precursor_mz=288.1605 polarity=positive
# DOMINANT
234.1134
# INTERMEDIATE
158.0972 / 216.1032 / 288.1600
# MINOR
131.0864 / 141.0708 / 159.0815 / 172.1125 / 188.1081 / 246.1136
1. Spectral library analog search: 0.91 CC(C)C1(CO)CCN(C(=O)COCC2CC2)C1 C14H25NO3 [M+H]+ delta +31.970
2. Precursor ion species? [M+H]+
3. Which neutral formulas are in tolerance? C12H24F3NOS (+0.5 ppm), C8H23FN5O3P (+3.4 ppm), C17H21NO3 (+3.8 ppm); 17 CHNOPSFCl formulas within 10 ppm
4. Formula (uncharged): C17H21NO3
5. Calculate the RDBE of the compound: 8
6. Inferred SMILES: C1(COCC(=O)N2CCC3(C2)OCc2ccccc23)CC1
7. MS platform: Bruker timsTOF Pro 2
8. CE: 20 eV
9. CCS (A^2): 171.6
